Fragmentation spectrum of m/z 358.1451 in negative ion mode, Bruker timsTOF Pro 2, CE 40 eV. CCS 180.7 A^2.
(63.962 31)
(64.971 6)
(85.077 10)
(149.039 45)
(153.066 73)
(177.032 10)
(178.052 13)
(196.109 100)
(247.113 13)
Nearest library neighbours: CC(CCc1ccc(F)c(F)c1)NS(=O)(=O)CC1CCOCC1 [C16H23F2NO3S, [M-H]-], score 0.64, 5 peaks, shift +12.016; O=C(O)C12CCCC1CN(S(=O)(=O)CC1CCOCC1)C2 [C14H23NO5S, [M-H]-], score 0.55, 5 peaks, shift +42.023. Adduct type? [M-H]-. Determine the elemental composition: C15H25N3O5S. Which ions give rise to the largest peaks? 196.109 C9H14N3O2-; 153.066 C7H9N2O2-; 149.039 C4H9N2O2S-. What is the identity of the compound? N-cyclopropyl-2-{4-[(oxan-2-yl)methanesulfonyl]piperazin-1-yl}-2-oxoacetamide. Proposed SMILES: C1CN(C(=O)C(=O)NC2CC2)CCN1S(=O)(=O)CC1CCCCO1.
